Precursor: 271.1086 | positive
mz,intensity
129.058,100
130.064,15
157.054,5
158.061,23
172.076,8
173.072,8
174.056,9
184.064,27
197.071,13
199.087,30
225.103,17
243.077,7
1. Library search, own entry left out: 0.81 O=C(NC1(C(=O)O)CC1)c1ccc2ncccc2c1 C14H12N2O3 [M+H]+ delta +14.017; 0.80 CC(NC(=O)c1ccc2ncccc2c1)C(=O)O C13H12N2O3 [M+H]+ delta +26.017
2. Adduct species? [M+H]+
3. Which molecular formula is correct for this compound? C15H14N2O3
4. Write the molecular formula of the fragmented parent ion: C15H15N2O3+
5. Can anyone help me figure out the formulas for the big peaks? 243.077 C13H11N2O3+, 225.103 C14H13N2O+, 199.087 C12H11N2O+, 197.071 C12H9N2O+, 184.064 C11H8N2O+, 173.072 C10H9N2O+, 158.061 C10H8NO+, 129.058 C9H7N+
6. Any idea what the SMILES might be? O=C(NC1(C(=O)O)CCC1)c1ccc2ncccc2c1
7. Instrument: Bruker timsTOF Pro 2
8. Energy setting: 40 eV
9. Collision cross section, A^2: 167.3
